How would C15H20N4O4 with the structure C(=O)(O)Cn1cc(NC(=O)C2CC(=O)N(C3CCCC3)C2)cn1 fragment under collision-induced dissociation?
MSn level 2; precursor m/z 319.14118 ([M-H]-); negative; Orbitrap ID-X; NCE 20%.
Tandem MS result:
Strong: 98.02425,195.11328,248.13979,275.15078,319.14063. Medium: 178.08680. Weak: 74.02410,97.04042,178.06169,207.08824.
